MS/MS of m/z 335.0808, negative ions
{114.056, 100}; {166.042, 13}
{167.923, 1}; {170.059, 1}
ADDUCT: [M-H]-
FORMULA: C16H17ClN2O4
SMILES: C1CC(C(=O)O)CN1C(=O)C1CCN(c2ccc(Cl)cc2)C1=O
NAME: 1-[1-(4-chlorophenyl)-2-oxopyrrolidine-3-carbonyl]pyrrolidine-3-carboxylic acid
INSTRUMENT: Bruker timsTOF Pro 2
COLLISION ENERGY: 60 eV
CCS: 192.4
